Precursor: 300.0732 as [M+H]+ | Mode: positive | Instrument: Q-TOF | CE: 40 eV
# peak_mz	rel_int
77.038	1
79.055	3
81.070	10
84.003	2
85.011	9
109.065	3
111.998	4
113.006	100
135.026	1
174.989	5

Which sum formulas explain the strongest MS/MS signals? 174.989 C6H7O2S2+; 85.011 C4H5S+; 81.070 C6H9+; 79.055 C6H7+
m/z 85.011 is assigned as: C4H5S+
Empirical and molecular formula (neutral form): C13H17NO3S2
Enter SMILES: C(=O)(NCc1ccc(S(C)(=O)=O)s1)C1CC1C1CC1
